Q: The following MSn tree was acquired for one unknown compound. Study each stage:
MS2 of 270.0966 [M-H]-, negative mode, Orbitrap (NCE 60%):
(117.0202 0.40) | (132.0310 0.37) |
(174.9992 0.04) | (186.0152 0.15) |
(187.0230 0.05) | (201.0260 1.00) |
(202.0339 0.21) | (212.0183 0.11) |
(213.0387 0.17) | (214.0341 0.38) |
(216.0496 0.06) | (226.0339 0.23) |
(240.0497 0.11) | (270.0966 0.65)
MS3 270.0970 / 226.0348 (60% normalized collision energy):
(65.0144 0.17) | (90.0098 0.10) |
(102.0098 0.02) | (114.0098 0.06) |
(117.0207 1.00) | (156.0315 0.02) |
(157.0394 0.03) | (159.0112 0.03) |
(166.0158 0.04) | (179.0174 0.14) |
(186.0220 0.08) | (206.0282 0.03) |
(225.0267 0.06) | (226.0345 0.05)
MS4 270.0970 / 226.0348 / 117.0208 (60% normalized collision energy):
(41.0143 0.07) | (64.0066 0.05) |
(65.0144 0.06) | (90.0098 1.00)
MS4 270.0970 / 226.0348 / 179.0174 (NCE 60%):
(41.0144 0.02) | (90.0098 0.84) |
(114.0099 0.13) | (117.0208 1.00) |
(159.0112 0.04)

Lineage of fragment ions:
C11H11F3N5-, minus C3H8 gives C8H3F3N5-, minus C3H2F3N gives C5HN4-
C11H11F3N5-, minus C3H8 gives C8H3F3N5-, minus CH2FN gives C7HF2N4-
{"formula": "C11H12F3N5", "smiles": "FC(F)(F)c1nc(N2CCCCC2)c2[nH]cnc2n1"}
